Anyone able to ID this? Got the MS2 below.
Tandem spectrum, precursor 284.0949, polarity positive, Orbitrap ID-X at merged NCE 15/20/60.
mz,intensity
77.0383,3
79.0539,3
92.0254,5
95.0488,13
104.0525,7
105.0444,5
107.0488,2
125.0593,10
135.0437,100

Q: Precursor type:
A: [M+H]+
Q: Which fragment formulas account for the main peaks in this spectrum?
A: 135.0437 C8H7O2+, 104.0525 C4H10NS+, 95.0488 C6H7O+, 92.0254 C6H4O+, 77.0383 C6H5+
Q: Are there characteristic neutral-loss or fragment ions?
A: 135.0437 = methylenedioxybenzyl or methoxybenzoyl, 77.0383 = phenyl
Q: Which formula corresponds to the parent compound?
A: C13H17NO4S
Q: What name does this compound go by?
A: 2-[(4-methoxyphenyl)formamido]-4-(methylsulfanyl)butanoic acid
Q: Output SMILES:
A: c1cc(OC)ccc1C(=O)NC(CCSC)C(=O)O
